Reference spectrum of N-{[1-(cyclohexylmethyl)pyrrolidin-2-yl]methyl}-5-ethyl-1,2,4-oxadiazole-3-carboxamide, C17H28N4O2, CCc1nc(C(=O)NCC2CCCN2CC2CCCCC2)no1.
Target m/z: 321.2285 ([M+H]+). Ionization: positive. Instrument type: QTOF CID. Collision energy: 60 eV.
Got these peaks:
67.0553 / 4%
69.0707 / 7%
70.0663 / 26%
82.0661 / 15%
84.0817 / 100%
97.1018 / 17%
98.0972 / 11%
124.0869 / 4%
127.0873 / 41%
166.1597 / 19%
180.1751 / 4%
223.1830 / 3%
